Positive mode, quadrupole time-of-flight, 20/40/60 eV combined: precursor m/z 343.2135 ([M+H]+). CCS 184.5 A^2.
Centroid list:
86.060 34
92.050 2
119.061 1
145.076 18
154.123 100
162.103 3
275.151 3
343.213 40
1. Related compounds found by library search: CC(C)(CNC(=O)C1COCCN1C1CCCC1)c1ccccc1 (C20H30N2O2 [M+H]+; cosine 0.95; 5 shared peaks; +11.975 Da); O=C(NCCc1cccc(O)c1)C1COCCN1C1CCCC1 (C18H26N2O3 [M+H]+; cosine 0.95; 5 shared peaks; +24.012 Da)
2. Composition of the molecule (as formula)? C19H26N4O2
3. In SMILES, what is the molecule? CC(NC(=O)C1COCCN1C1CCCC1)c1nc2ccccc2[nH]1
4. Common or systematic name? N-[1-(1H-1,3-benzodiazol-2-yl)ethyl]-4-cyclopentylmorpholine-3-carboxamide
